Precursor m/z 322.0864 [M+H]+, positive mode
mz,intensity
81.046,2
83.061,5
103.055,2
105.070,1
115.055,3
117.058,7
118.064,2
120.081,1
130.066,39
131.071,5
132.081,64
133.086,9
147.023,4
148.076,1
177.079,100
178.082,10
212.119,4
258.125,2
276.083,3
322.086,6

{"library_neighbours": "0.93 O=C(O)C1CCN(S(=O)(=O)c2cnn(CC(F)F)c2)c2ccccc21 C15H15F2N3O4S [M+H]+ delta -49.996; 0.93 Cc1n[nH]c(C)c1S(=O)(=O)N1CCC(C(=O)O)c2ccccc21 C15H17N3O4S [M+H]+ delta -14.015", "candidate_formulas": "C15H11N7S (-1.7 ppm), C14H15N3O4S (+2.5 ppm), C11H14ClF2N5O2 (-4.0 ppm), C10H21ClFNO5S (-6.8 ppm), C8H15ClF3N5O3 (-7.6 ppm); 72 CHNOPSFCl formulas within 10 ppm", "formula": "C14H15N3O4S", "precursor_ion": "C14H16N3O4S+", "fragments": "177.079 C10H11NO2+, 132.081 C9H10N+, 130.066 C9H8N+, 117.058 C8H7N+, 83.061 C4H7N2+", "smiles": "Cn1nccc1S(=O)(=O)N1CCC(C(=O)O)c2ccccc21", "instrument": "Bruker timsTOF Pro 2", "collision_energy": "stepped 20/40/60 eV"}
